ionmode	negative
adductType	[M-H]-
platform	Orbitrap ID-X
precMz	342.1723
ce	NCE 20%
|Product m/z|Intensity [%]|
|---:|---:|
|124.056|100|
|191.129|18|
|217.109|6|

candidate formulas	C13H22F5N5 (+0.1 ppm), C10H26FN7O3S (-1.8 ppm), C20H25NO4 (+3.5 ppm), C18H22FN5O (-3.7 ppm), C12H30ClN5O2S (-3.8 ppm); 19 CHNOPSFCl formulas within 5 ppm
formula	C18H22FN5O
smiles	c1(C)nc(N2CCCC2)nc(C)c1NC(=O)Nc1ccc(C)c(F)c1
